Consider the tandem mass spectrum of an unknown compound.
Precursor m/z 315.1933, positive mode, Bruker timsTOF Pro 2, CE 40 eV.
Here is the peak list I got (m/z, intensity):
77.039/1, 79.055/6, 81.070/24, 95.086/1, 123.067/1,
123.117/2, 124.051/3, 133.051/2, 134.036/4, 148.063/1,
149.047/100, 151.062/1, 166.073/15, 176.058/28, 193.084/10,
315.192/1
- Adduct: [M+H]+
- Neutral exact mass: 314.1855
- Give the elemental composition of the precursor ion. C16H23N6O+
- What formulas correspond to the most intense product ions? 193.084 C7H9N6O+, 176.058 C7H6N5O+, 134.036 C6H4N3O+, 81.070 C6H9+, 79.055 C6H7+
- Assignment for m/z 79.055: C6H7+
- Neutral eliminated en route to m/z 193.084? C9H14
- Based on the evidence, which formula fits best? C16H22N6O
- Ring/double-bond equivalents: 9
- Annotated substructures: amide, pyrazole
- Any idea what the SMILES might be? Cn1ncc(C(=O)NC2CCCC(C3CC3)C2)c1-n1cnnc1
